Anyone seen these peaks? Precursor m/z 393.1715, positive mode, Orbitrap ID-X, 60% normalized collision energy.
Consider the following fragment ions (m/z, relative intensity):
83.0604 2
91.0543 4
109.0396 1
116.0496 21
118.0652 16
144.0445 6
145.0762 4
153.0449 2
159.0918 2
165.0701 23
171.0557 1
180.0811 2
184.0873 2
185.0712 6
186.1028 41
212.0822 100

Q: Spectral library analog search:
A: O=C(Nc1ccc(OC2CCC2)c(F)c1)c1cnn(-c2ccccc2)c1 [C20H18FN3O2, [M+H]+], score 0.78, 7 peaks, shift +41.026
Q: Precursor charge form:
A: [M+H]+
Q: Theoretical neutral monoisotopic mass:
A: 392.1637
Q: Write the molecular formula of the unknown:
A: C25H20N4O
Q: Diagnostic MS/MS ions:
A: 91.0543 = benzyl/tropylium
Q: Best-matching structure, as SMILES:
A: C1(NC(=O)Nc2cnc(C)nc2-c2ccccc2)c2ccccc2-c2ccccc21
Q: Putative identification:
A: TrkA-IN-1
